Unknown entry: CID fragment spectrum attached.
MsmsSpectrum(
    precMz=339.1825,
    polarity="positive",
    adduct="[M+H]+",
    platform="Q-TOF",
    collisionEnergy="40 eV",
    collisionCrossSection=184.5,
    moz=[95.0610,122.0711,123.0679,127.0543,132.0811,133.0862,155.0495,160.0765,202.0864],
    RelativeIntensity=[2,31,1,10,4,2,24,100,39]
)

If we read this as [M+H]+, the neutral should be 339.1825 - 1.0073 = 338.1752 Da.
Accurate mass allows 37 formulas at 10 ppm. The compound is C19H22N4O2 (+2.8 ppm, 11 rings plus double bonds).
Annotated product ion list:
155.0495 C11H7O+, loss of C8H16N4O
127.0543 C10H7+, loss of C9H16N4O2
122.0711 C6H8N3+, loss of C13H15NO2
These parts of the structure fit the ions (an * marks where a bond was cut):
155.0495 *C(=O)c1ccc2ccccc2c1
127.0543 *c1ccc2ccccc2c1
Solution: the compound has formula C19H22N4O2 and SMILES N(C(=O)c1ccc2ccccc2c1)C(C)(C)c1noc(CN(C)C)n1.
